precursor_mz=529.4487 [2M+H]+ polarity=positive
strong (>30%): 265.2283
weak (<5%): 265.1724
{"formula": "C16H28N2O", "fragments": "265.2283 C16H29N2O+", "instrument": "Bruker timsTOF Pro 2", "collision_energy": "20 eV", "ccs": "239.5"}
